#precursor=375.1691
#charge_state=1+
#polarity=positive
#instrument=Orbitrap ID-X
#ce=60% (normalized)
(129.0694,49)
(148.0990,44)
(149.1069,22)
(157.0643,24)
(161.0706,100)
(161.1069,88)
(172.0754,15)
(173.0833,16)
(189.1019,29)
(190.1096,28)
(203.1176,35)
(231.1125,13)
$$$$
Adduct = [M+H]+
Formula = C23H22N2O3
Smiles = CC(=O)N1CCCc2ccc(NC(=O)COc3ccc4ccccc4c3)cc21
